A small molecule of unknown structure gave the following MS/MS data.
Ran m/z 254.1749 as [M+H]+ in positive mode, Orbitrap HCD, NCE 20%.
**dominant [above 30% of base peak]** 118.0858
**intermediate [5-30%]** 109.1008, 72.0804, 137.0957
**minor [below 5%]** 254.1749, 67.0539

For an [M+H]+ ion, the uncharged species has mass 254.1749 - 1.0073 = 253.1676 Da.
Exam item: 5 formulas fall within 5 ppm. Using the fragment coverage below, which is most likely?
C12H25F2NS +0.2 ppm, 12%
C14H23NO3 -0.7 ppm, 100%
C8H24N5O2P +3.4 ppm, 85%
C14H23NO3 (-0.7 ppm, RDBE 4) gives the best fit to the product ions.
Observed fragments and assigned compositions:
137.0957 C9H13O+, loss of C5H11NO2
118.0858 C5H12NO2+, loss of C9H12O
109.1008 C8H13+, loss of C6H11NO3
72.0804 C4H10N+, loss of C10H14O3
Portions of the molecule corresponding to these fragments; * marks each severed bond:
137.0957 *C(=O)CC1CC2CCC1C2
118.0858 *N(C)C(CC)C(=O)O
109.1008 *CC1CC2CCC1C2
72.0804 *C(CC)N(*)C
Solution: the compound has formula C14H23NO3 and SMILES CCC(C(=O)O)N(C)C(=O)CC1CC2CCC1C2.
